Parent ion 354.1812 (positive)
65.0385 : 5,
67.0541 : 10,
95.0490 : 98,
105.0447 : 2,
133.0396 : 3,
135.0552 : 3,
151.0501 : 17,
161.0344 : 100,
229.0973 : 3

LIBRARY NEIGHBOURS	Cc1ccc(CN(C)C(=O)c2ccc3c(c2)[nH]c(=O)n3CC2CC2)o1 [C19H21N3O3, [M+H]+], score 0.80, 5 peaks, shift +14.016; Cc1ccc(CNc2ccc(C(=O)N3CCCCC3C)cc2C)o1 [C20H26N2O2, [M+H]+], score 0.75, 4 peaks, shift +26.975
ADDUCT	[M+H]+
FORMULA	C20H23N3O3
GROUPS	amide; benzene ring; furan; imidazole
SMILES	Cc1ccoc1CN(C)C(=O)c1ccc2c(c1)[nH]c(=O)n2C1CCCC1
INSTRUMENT	Orbitrap ID-X
COLLISION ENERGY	NCE 60
